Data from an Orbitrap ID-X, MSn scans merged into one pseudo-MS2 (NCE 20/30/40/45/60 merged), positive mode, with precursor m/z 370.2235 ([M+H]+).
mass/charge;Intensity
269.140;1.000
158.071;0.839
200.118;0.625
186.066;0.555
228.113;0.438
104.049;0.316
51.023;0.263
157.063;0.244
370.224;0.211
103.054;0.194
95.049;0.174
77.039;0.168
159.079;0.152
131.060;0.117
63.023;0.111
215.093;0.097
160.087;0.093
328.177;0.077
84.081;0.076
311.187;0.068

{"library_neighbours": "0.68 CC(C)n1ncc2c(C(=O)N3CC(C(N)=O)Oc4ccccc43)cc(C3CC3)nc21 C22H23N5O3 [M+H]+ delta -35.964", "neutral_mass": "369.2165", "candidate_formulas": "C16H32FNO7 (-0.2 ppm), C20H27N5O2 (-0.7 ppm), C17H31ClF3N3 (+1.0 ppm), C17H33F2NO3S (+3.5 ppm), C13H32FN7S2 (+4.8 ppm); 16 CHNOPSFCl formulas within 5 ppm", "formula": "C20H27N5O2", "fragments": "269.140 C15H17N4O+; 200.118 C12H14N3+; 158.071 C9H8N3+", "groups": "amide; pyridine; piperidine; pyrazole", "smiles": "CC(=O)NC1CCCN(C(=O)c2cc(C3CC3)nc3c2cnn3C(C)C)C1"}
